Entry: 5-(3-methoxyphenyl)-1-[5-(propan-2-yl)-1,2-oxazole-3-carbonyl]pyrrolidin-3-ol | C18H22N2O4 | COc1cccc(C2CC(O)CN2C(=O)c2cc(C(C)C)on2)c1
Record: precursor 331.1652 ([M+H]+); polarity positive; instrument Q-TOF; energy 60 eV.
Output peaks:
strong: 115.055	116.062	127.055	138.055	144.057 | medium: 77.038	91.054	129.069	159.078 | weak: 103.054	174.092
Collision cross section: 181.6
